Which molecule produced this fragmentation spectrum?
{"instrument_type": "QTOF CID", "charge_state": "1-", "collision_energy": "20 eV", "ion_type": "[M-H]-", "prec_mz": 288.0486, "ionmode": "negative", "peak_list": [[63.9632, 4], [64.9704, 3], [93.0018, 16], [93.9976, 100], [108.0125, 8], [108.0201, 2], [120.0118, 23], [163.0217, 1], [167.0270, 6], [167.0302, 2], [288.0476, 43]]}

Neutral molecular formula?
C10H15N3O3S2
What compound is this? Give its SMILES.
CNS(=O)(=O)CCNC(=O)c1csc(C2CC2)n1
